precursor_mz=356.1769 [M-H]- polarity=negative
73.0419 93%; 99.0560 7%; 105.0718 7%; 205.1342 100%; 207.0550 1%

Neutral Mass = 357.1853
Candidate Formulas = C23H23N3O (+0.2 ppm), C16H33Cl2NO3 (+1.2 ppm), C20H24FN3O2 (-3.0 ppm), C16H20FN9 (+4.5 ppm), C18H29FNO3P (-7.6 ppm); 45 CHNOPSFCl formulas within 10 ppm
Formula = C20H24FN3O2
Fragments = 205.1342 C12H17N2O-; 99.0560 C4H7N2O-; 73.0419 C2H5N2O-
Groups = amide; urea; benzene ring; aryl fluoride
Smiles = c1(CNC(=O)NCC(=O)NC(C)c2cc(C)ccc2C)ccc(F)cc1
Instrument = Bruker timsTOF Pro 2
Collision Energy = 40 eV
Ccs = 188.1
